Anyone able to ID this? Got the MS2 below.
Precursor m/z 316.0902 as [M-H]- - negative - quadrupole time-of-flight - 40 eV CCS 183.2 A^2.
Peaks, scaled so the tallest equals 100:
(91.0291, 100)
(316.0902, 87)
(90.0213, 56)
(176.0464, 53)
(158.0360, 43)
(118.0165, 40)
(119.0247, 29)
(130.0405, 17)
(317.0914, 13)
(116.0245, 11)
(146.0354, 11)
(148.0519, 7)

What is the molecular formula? C16H13F2N3O2. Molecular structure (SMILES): C1(c2ccc(F)c(F)c2)CC(O)CN1C(=O)c1c[nH]c(C#N)c1.
